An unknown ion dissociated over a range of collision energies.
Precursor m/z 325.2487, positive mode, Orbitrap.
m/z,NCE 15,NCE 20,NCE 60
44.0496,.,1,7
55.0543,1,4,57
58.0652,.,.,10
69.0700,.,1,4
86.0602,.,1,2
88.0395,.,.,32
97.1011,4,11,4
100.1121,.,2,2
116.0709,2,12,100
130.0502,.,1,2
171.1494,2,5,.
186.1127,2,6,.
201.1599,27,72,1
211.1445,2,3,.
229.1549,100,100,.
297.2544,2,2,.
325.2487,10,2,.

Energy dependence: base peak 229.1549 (C11H21N2O3+) at low CE -> 116.0709 (C5H10NO2+) at high CE.
Question: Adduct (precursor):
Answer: [M+H]+
Question: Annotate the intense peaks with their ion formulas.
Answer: 229.1549 C11H21N2O3+; 201.1599 C10H21N2O2+; 116.0709 C5H10NO2+; 97.1011 C7H13+; 88.0395 C3H6NO2+; 58.0652 C3H8N+; 55.0543 C4H7+
Question: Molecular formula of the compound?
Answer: C18H32N2O3
Question: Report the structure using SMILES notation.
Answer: CC(C)CC1C(=O)NCCCN1C(=O)COC1CCC(C)CC1
